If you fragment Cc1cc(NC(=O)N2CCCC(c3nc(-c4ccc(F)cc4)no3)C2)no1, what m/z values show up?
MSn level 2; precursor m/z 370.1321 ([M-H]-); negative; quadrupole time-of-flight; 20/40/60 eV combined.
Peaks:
#m/z,intensità,assegnazione
82.029,4.3,C4H4NO-
97.041,80.5,C4H5N2O-
98.036,5.1,C3H4N3O-
139.038,4.2,
140.047,30.2,C5H6N3O2-
166.062,9.5,C7H8N3O2-
202.041,4.4,
202.055,6.7,
215.064,2.3,C12H8FN2O-
217.078,43.1,C12H10FN2O-
244.053,8.1,C12H7FN3O2-
260.083,6.4,
272.085,38.9,C14H11FN3O2-
370.132,100.0,C18H17FN5O3-
CCS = 198.1
